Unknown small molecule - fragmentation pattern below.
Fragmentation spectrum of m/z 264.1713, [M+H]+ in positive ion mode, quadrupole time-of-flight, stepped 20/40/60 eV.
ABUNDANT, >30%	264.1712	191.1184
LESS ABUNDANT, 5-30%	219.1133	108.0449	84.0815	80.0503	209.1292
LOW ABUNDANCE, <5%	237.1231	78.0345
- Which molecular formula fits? C14H21N3O2
- Functional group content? amide, pyridine
- Best-matching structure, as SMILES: CCC(C)C(=O)NCc1ccc(C(=O)N(C)C)nc1
